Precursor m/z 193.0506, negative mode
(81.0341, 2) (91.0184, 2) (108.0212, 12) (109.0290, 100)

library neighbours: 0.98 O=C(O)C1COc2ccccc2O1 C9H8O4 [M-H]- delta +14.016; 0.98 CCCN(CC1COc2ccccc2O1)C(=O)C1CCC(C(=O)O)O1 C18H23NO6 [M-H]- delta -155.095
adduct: [M-H]-
neutral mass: 194.0579
candidate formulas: C10H10O4 (-0.2 ppm), C8H12F2OS (+0.9 ppm), C5H11ClN4O2 (+4.2 ppm)
formula: C10H10O4
fragments: 109.0290 C6H5O2-; 108.0212 C6H4O2-
rdbe: 6
smiles: CC1(C(=O)O)COc2ccccc2O1
instrument: Orbitrap ID-X
collision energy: NCE 60%
